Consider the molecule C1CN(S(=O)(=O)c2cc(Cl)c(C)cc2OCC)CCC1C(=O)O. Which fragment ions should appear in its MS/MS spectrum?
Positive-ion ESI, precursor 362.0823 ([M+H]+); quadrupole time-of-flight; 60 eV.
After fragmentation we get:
77.0388 84
82.0653 34
84.0810 21
97.0110 81
99.0000 53
108.0032 14
112.0080 90
113.0156 62
125.0056 23
126.0143 30
129.0108 15
142.9722 19
157.0056 14
160.9832 100
188.9778 28
